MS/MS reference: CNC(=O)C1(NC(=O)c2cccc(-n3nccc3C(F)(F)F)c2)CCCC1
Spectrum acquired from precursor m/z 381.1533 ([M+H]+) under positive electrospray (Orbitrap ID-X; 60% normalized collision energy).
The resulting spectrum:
strong (over 30%): 211.048; 239.043. medium (5 to 30%): 116.049; 191.042; 202.048; 229.059. weak (up to 5%): 142.053.
